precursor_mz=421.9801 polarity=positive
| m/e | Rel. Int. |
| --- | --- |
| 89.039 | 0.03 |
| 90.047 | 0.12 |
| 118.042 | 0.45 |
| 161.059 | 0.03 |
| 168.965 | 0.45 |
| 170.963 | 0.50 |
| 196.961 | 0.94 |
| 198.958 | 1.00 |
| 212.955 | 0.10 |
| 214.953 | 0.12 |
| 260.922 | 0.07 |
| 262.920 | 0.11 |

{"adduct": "[M+H]+", "formula": "C16H12BrN3O4S", "fragments": "260.922 C8H6BrO3S+; 196.961 C8H6BrO+; 168.965 C7H6Br+; 90.047 C7H6+", "smiles": "c1(NS(=O)(=O)c2cc(Br)cc3c2OCC3)nnc(-c2ccccc2)o1", "name": "5-bromo-N-(5-phenyl-1,3,4-oxadiazol-2-yl)-2,3-dihydro-1-benzofuran-7-sulfonamide", "instrument": "Bruker timsTOF Pro 2", "collision_energy": "40 eV", "ccs": "186.8"}
